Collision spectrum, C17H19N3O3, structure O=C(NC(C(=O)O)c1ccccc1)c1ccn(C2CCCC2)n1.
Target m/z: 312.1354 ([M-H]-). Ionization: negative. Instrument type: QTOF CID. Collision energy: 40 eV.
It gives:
DOMINANT [> 30 %]: [135.0932 [C8H11N2-]]
INTERMEDIATE [5–30 %]: [95.0254 [C4H3N2O-] 133.0786 [C8H9N2-]]
MINOR [≤ 5 %]: [67.0286 [C3H3N2-]]
Ion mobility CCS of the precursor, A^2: 196.5
